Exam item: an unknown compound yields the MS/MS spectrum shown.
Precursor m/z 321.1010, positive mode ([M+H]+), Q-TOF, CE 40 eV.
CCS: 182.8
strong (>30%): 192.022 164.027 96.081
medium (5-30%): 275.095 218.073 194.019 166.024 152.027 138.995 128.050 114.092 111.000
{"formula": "C16H17ClN2O3", "name": "1-({[3-(4-chlorophenyl)-1,2-oxazol-5-yl]methyl}amino)cyclopentane-1-carboxylic acid", "smiles": "O=C(O)C1(NCc2cc(-c3ccc(Cl)cc3)no2)CCCC1"}
